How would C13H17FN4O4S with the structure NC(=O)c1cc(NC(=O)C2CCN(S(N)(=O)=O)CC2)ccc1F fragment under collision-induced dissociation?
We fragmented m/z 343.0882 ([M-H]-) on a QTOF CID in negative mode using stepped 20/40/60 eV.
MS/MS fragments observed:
264.116 999 C13H15FN3O2-
77.966 220 NO2S-
343.089 194 C13H16FN4O4S-
110.042 129 C6H5FN-
221.110 105 C12H14FN2O-
153.046 49
Ion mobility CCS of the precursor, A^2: 170.6
